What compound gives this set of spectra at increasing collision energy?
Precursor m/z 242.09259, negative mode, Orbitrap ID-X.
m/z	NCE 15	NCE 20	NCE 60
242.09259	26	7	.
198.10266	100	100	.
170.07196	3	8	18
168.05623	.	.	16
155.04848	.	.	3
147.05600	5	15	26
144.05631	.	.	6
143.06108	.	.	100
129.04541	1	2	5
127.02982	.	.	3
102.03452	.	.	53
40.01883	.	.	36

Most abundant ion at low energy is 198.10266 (C12H12N3-); at high energy it is 143.06108 (C9H7N2-).
Q: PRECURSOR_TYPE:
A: [M-H]-
Q: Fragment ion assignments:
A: 198.10266 C12H12N3-; 170.07196 C10H8N3-; 168.05623 C10H6N3-; 143.06108 C9H7N2-; 40.01883 C2H2N-
Q: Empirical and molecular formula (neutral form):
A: C13H13N3O2
Q: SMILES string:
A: O=C(O)C1CCCN1c1ncnc2ccccc12
